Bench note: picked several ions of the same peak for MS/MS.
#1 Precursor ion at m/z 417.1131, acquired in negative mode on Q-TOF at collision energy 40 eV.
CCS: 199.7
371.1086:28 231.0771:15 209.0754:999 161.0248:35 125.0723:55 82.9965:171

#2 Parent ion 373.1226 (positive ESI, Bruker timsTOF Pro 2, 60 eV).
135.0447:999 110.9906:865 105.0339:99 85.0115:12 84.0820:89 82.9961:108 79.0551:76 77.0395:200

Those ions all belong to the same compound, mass 372.1149 from 417.1131 as [M+HCOO]-, 372.1153 from 373.1226 as [M+H]+.
FORMULA: C19H20N2O4S
FRAGMENTS: from the [M+H]+ precursor, 135.0447 C8H7O2+; 110.9906 C5H3OS+; 105.0339 C7H5O+; 82.9961 C4H3S+; 77.0395 C6H5+
SMILES: O=C(NC1CCN(C(=O)Cc2ccc3c(c2)OCO3)CC1)c1ccsc1
